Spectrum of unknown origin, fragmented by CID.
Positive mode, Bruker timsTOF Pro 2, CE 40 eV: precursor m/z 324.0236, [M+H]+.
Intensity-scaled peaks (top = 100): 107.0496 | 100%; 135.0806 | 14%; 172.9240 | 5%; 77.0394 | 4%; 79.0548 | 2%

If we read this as [M+H]+, the neutral should be 324.0236 - 1.0073 = 323.0163 Da.
Elemental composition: C14H14BrNO3, +1.9 ppm, RDBE 8.
Formulas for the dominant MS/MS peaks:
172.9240 C5H2BrO2+, loss of C9H13NO
135.0806 C9H11O+, loss of C5H4BrNO2
107.0496 C7H7O+, loss of C7H8BrNO2; hydroxybenzyl
77.0394 C6H5+, loss of C8H10BrNO3; phenyl
Conclusion: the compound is CC(Cc1ccc(O)cc1)NC(=O)c1coc(Br)c1, formula C14H14BrNO3.
